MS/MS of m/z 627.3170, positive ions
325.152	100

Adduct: [2M+Na]+
Formula: C17H22N2O3
Fragments: 325.152 C17H22N2NaO3+
Instrument: Bruker timsTOF Pro 2
Collision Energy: 20 eV
Ccs: 247.6
